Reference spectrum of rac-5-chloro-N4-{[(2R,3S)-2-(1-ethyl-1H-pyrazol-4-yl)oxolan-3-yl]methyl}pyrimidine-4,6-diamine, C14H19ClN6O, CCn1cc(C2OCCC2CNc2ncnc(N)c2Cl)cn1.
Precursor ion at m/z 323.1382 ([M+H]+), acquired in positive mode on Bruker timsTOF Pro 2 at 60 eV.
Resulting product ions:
77.039:158 80.050:135 81.045:260 94.065:329 100.990:380 106.065:145 107.063:170 109.076:246 119.061:254 121.076:290 133.076:148 157.028:999
Ion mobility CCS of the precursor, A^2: 175.5
